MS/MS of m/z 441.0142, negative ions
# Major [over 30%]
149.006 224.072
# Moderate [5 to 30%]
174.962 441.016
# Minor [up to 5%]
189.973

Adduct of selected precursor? [M-H]-
Which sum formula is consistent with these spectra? C21H15ClN2O3S2
Which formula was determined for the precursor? C21H14ClN2O3S2-
Assigned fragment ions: 174.962 C6H4ClO2S-, 149.006 C8H5OS-
Q: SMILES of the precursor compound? O=C1C(c2ccccc2)SC(=NS(=O)(=O)c2ccc(Cl)cc2)N1c1ccccc1
Instrument: Orbitrap ID-X
CE: NCE 20%
